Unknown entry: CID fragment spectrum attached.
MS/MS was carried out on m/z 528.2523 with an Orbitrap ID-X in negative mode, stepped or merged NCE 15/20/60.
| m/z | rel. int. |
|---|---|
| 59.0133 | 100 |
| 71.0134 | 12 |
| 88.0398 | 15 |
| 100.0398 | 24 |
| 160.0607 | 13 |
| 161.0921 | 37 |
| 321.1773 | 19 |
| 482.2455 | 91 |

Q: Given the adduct [M+HCOO]-, what is the neutral mass? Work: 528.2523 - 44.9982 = 483.2541 Da.
A 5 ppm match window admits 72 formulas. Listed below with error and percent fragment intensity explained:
C18H37N5O10 +0.1 ppm, 100%
C19H41N5O5S2 -1.7 ppm, 100%
C24H39Cl2N5O +1.9 ppm, 100%
C17H32F3N9O4 +2.4 ppm, 100%
Equal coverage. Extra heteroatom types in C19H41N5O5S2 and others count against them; C18H37N5O10 stands (+0.1 ppm, RDBE 3).
Annotated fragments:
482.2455 C18H36N5O10-, loss of formic acid from the adduct (CH2O2)
321.1773 C12H25N4O6-, loss of C7H13NO6
100.0398 C4H6NO2-, loss of C15H32N4O10
88.0398 C3H6NO2-, loss of C16H32N4O10
71.0134 C3H3O2-, loss of C16H35N5O10
59.0133 C2H3O2-, loss of C17H35N5O10; acetate or sugar cross-ring ion
Substructure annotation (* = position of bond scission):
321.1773 *OC1C(N)CC(N)C(OC2OC(CN)C(O)C(O)C2N)C1O
71.0134 *C(O)C(*)CO
The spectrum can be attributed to bekanamycin, C18H37N5O10, NCC1OC(OC2C(N)CC(N)C(OC3OC(CO)C(O)C(N)C3O)C2O)C(N)C(O)C1O.
